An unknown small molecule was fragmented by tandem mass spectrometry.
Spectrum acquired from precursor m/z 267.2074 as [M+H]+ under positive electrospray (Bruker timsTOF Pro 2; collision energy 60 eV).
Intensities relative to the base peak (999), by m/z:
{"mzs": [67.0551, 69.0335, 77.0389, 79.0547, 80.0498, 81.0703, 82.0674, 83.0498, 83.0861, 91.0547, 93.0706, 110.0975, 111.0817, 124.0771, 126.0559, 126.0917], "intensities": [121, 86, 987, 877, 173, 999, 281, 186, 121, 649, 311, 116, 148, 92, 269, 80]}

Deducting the [M+H]+ adduct from the precursor gives 267.2074 - 1.0073 = 266.2001 Da.
My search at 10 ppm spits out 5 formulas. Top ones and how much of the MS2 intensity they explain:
C8H26N8S 0.0 ppm, 2%
C15H26N2O2 +2.6 ppm, 95%
C10H27ClN6 +5.8 ppm, 5%
In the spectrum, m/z 111.0817 is attributed to C7H11O+ from C15H26N2O2, which C10H27ClN6 cannot reproduce.
C15H26N2O2 is favoured by the fragmentation data (+2.6 ppm; RDBE 4).
Interpretation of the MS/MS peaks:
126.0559 C6H8NO2+, loss of C9H19N
93.0706 C7H9+, loss of C8H18N2O2
91.0547 C7H7+, loss of C8H20N2O2
83.0498 C5H7O+, loss of C10H20N2O
82.0674 C5H8N+, loss of C10H19NO2
81.0703 C6H9+, loss of C9H18N2O2
80.0498 C5H6N+, loss of C10H21NO2
79.0547 C6H7+, loss of C9H20N2O2
77.0389 C6H5+, loss of C9H22N2O2
Here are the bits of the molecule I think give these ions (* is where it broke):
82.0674 *NC(*)CC1CC1
81.0703 *CC(*)CC1CC1
80.0498 *NC(*)CC1CC1
79.0547 *CC(*)CC1CC1
Which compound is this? N-(1-cyclopropylbutan-2-yl)-2-oxa-7-azaspiro[4.4]nonane-7-carboxamide, C15H26N2O2, SMILES CCC(CC1CC1)NC(=O)N1CCC2(CCOC2)C1.
